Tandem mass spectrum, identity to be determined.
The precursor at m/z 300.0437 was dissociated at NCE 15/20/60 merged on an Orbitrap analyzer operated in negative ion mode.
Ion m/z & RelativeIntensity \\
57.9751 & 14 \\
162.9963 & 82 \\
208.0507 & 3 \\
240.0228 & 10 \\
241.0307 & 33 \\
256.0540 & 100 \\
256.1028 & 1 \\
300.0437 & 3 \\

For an [M-H]- ion, the uncharged species has mass 300.0437 + 1.0073 = 301.0510 Da.
The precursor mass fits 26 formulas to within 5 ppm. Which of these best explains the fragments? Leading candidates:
C9H18Cl2N3O2P -1.3 ppm, 93%
C14H11N3O3S -3.8 ppm, 99%
C8H10F3N3O6 -4.0 ppm, 93%
The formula C14H11N3O3S best accounts for the observed fragments, at -3.8 ppm and RDBE 11.
Fragment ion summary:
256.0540 C13H10N3OS-, loss of carbon dioxide (CO2)
240.0228 C12H6N3OS-, loss of C2H4O2
162.9963 C7H3N2OS-, loss of C7H7NO2
Matched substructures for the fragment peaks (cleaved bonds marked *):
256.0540 *c1cccnc1Sc1nc2ccc(OC)cc2[nH]1
240.0228 *Oc1ccc2nc(Sc3ncccc3*)[nH]c2c1
162.9963 *Oc1ccc2nc(S*)[nH]c2c1
Hence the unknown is COc1ccc2nc(Sc3ncccc3C(=O)O)[nH]c2c1, corresponding to C14H11N3O3S.
